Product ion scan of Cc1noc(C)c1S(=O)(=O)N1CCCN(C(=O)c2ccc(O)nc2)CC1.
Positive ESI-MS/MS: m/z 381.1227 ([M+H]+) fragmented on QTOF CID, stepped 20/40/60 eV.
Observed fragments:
(94.029 18)
(98.060 6)
(99.092 6)
(122.024 100)
(163.054 4)
(260.107 84)
(262.104 7)
(381.123 21)
